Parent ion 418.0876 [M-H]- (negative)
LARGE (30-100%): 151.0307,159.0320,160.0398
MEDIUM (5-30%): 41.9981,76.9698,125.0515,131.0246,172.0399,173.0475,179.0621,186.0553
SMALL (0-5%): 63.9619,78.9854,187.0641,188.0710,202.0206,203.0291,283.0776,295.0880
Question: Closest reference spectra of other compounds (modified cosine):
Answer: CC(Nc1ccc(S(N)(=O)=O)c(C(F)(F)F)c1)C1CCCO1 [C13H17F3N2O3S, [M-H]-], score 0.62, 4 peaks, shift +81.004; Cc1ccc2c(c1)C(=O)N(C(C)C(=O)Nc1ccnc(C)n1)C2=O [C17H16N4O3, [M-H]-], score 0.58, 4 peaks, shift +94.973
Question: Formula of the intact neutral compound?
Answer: C19H18FN3O5S
Question: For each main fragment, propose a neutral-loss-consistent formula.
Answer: 179.0621 C9H8FN2O-, 131.0246 C7H3N2O-, 76.9698 CHO2S-
Question: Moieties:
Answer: amide, imide, aniline nitrogen, sulfonamide, benzene ring, aryl fluoride
Question: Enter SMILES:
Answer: Cc1ccc2c(c1)C(=O)N(C(C)C(=O)Nc1ccc(F)c(NS(C)(=O)=O)c1)C2=O
Question: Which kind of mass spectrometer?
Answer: Orbitrap ID-X
Question: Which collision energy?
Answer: 60% (normalized)
